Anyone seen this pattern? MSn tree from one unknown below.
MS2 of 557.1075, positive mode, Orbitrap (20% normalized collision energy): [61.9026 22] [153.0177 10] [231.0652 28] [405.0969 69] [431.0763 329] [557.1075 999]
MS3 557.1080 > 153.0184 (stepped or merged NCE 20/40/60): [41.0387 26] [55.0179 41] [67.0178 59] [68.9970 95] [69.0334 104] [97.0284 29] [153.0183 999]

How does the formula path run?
C30H21O11+ -(C23H16O7)-> C7H5O4+
- Adduct: [M+H]+
- Formula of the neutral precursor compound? C30H20O11
- Connectivity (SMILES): O=C1c2c(O)cc(O)cc2OC(c2ccc(O)c(O)c2)C1c1c(O)cc(O)c2c(=O)cc(-c3ccc(O)cc3)oc12
- Identify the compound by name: 3'-Hydroxy-Volkensiflavon
